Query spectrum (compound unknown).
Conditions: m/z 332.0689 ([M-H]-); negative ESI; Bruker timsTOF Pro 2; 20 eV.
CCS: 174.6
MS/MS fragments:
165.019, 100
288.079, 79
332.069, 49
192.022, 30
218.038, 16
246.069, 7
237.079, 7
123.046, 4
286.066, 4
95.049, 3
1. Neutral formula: C17H16ClNO4
2. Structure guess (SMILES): c1(CC(=O)O)occ(C)c1C(=O)N1CCc2cc(Cl)ccc2C1
